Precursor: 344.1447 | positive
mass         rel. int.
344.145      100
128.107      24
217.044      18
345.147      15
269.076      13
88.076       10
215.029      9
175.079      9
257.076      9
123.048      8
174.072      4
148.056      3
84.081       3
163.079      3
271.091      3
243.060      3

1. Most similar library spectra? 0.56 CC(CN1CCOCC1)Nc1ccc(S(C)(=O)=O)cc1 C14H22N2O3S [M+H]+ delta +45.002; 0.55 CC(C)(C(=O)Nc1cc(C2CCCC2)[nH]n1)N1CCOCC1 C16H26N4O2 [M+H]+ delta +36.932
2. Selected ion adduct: [M+H]+
3. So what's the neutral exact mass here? 343.1366
4. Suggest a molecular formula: C15H22FN3O3S
5. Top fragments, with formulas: 269.076 C12H14FN2O2S+; 217.044 C8H10FN2O2S+; 215.029 C8H8FN2O2S+; 128.107 C7H14NO+; 88.076 C4H10NO+
6. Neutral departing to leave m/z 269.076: C3H9NO
7. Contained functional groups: tertiary amine; aniline nitrogen; sulfonamide; benzene ring; piperidine; morpholine; aryl fluoride
8. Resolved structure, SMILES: CNS(=O)(=O)c1ccc(N2CCC3OCCN(C)C3C2)c(F)c1
9. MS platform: Bruker timsTOF Pro 2
10. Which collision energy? 20/40/60 eV combined
11. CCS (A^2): 187.2
